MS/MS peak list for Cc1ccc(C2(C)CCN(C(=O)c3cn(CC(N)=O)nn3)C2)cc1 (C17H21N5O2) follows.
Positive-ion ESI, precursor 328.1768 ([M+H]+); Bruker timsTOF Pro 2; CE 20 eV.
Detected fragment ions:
mz 176.1440 intens 100 [C12H18N+]
mz 300.1718 intens 38
mz 174.1284 intens 38 [C12H16N+]
mz 125.0355 intens 30
mz 273.1619 intens 21
mz 328.1781 intens 13 [C17H22N5O2+]
mz 159.1177 intens 12 [C12H15+]
mz 202.1231 intens 11 [C13H16NO+]
Collision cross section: 182.5
